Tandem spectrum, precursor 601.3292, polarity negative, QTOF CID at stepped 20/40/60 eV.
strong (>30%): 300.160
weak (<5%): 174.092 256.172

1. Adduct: [2M-H]-
2. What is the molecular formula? C18H23NO3
3. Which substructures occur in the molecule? carboxylic acid, amide, benzene ring
4. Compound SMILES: Cc1ccccc1C1CC1C(=O)NC1CCC(C(=O)O)CC1
